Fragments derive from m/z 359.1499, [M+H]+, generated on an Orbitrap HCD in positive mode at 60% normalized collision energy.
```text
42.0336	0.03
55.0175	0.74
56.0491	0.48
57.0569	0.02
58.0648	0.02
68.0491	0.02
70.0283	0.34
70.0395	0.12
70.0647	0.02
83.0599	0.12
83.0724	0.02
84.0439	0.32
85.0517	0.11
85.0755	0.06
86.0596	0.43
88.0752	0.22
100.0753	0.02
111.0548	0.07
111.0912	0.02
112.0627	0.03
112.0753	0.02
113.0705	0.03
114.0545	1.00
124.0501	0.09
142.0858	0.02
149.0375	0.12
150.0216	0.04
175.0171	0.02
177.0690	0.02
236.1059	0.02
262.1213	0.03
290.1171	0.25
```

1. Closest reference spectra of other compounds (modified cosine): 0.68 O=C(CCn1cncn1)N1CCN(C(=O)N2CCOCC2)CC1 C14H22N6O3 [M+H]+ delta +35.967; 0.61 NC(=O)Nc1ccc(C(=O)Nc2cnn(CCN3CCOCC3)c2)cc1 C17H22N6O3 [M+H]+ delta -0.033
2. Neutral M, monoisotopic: 358.1423
3. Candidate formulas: C13H19F5N4O2 (-0.5 ppm), C13H22N6O4S (+0.8 ppm), C11H24F2N6OS2 (+1.4 ppm), C13H20ClFN8O (-1.8 ppm), C16H21F3N4S (-3.6 ppm); 41 CHNOPSFCl formulas within 5 ppm
4. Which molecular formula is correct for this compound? C13H22N6O4S
5. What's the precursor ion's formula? C13H23N6O4S+
6. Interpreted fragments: 290.1171 C11H20N3O4S+, 88.0752 C4H10NO+, 86.0596 C4H8NO+, 84.0439 C4H6NO+, 83.0599 C4H7N2+, 70.0283 C3H4NO+, 56.0491 C3H6N+, 55.0175 C3H3O+
7. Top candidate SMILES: O=C(CCn1cncn1)N1CCN(S(=O)(=O)N2CCOCC2)CC1
